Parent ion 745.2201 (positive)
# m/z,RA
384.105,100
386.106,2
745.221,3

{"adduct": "[2M+Na]+", "neutral_mass": "361.1148", "formula": "C19H20FNO3S", "rdbe": "10", "instrument": "Bruker timsTOF Pro 2", "collision_energy": "20 eV", "ccs": "268.5"}
